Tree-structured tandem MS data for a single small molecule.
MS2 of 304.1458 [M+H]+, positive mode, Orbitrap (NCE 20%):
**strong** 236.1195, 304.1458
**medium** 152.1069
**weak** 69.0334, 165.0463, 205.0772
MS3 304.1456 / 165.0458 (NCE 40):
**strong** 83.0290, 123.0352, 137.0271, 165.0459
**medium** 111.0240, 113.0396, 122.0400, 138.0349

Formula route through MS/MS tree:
C16H19FN3O2+, minus C8H13NO gives C8H6FN2O+
What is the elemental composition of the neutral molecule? C16H18FN3O2
Proposed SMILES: c1(N2CC(CN(C)C(=O)C3CC3)C2)nc2ccc(F)cc2o1
Compound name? N-{[1-(6-fluoro-1,3-benzoxazol-2-yl)azetidin-3-yl]methyl}-N-methylcyclopropanecarboxamide
